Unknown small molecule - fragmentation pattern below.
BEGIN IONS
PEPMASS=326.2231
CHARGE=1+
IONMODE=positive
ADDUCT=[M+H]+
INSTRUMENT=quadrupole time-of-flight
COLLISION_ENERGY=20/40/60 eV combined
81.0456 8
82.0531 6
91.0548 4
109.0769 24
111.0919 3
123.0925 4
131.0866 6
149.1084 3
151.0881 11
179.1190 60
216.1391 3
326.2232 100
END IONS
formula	C20H27N3O
groups	secondary amine; benzene ring; imidazole
smiles	CCn1ccnc1C1OCCCC1NCC1Cc2ccccc2C1
